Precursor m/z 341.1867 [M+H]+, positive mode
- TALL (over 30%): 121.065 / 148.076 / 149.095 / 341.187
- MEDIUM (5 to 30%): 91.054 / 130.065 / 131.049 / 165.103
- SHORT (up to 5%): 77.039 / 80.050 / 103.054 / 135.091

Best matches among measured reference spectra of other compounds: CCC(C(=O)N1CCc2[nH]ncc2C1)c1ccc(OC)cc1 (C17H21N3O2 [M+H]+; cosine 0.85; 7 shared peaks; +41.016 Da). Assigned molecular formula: C20H24N2O3. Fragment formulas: 165.103 C9H13N2O+; 149.095 C10H13O+; 148.076 C9H10NO+; 131.049 C9H7O+; 130.065 C9H8N+; 121.065 C8H9O+; 91.054 C7H7+; 80.050 C5H6N+. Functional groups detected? amide; methoxy; benzene ring; pyridine. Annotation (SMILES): CCC(C(=O)NC1CCOC1c1cccnc1)c1ccc(OC)cc1. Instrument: Bruker timsTOF Pro 2. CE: 20/40/60 eV combined. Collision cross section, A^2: 179.1.
